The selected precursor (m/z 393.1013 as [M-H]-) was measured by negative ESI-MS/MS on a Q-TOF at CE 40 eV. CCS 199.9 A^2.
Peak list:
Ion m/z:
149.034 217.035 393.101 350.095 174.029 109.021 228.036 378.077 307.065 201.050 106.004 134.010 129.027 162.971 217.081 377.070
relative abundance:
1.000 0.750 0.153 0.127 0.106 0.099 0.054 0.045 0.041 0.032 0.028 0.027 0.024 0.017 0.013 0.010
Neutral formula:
C18H17F3N4OS
Annotation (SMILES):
CC(C)c1sc(NC(=O)c2cn(C)nc2C(F)(F)F)nc1-c1ccccc1
